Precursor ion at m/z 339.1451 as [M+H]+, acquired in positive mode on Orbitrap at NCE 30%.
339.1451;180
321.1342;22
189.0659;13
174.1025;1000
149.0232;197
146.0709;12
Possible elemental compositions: C18H18N4O3 (-0.2 ppm), C14H22F3N2O2P (+2.1 ppm), C15H27FO3S2 (-2.2 ppm), C11H15FN10O2 (+4.4 ppm), C15H25ClF2N2S (-5.0 ppm); 27 CHNOPSFCl formulas within 5 ppm
Proposed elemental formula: C18H18N4O3
Write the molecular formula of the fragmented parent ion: C18H19N4O3+
Interpreted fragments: 174.1025 C10H12N3+; 149.0232 C8H5O3+
Compound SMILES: CCn1c(CCNC(=O)c2ccc3c(c2)OCO3)nc2cccnc21
What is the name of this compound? N-(2-{3-ETHYL-3H-IMIDAZO[4,5-B]PYRIDIN-2-YL}ETHYL)-2H-1,3-BENZODIOXOLE-5-CARBOXAMIDE
